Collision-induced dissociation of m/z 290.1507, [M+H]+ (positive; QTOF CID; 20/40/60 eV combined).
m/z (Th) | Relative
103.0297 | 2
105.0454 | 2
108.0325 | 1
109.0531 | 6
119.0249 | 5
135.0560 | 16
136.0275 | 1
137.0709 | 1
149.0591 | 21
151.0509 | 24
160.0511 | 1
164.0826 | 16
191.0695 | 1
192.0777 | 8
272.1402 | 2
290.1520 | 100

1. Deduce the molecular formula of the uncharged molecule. C15H19N3O3
2. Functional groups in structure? alcohol; methoxy; pyridine
3. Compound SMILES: o1nc(-c2ccnc(OC)c2)nc1CC1(O)CCCCC1
